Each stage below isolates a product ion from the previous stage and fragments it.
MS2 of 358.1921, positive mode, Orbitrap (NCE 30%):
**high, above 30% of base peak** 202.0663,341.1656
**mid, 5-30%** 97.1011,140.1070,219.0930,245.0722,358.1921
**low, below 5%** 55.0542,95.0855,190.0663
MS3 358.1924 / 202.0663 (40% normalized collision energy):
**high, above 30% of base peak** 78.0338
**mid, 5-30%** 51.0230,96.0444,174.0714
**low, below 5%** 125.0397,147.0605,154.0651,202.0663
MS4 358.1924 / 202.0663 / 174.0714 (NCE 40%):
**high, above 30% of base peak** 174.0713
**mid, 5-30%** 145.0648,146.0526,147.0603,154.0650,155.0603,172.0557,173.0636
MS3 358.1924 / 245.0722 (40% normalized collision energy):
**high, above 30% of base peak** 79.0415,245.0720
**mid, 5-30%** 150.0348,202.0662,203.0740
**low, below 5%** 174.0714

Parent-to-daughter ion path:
C20H25FN3O2+, minus C8H16N2O gives C12H9FNO+, minus CO gives C11H9FN+
C20H25FN3O2+, minus C7H15N gives C13H10FN2O2+
Adduct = [M+H]+
Formula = C20H24FN3O2
Smiles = CC1(N)CCCCC1C(=O)NCc1ccc(Oc2cccnc2)c(F)c1
